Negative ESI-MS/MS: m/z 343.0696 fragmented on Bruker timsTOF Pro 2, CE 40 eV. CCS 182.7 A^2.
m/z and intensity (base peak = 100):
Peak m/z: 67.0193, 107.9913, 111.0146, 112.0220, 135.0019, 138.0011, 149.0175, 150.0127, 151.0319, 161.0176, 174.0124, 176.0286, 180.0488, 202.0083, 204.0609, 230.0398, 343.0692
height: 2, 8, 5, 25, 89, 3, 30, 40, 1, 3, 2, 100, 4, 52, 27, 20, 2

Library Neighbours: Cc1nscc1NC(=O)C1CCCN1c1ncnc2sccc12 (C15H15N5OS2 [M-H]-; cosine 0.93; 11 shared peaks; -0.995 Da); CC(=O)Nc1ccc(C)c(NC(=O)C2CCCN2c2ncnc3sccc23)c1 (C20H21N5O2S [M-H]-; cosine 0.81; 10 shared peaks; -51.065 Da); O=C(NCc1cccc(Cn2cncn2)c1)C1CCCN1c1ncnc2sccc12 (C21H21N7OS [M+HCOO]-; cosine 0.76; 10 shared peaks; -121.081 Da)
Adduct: [M-H]-
Neutral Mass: 344.0766
Formula: C16H16N4OS2
Fragments: 230.0398 C11H8N3OS-, 204.0609 C10H10N3S-, 202.0083 C9H4N3OS-, 176.0286 C8H6N3S-, 150.0127 C6H4N3S-, 149.0175 C7H5N2S-, 135.0019 C6H3N2S-, 112.0220 C5H6NS-
Groups: amide, pyrrolidine, thiophene, pyrimidine
Smiles: Cc1cc(NC(=O)C2CCCN2c2ncnc3sccc23)cs1
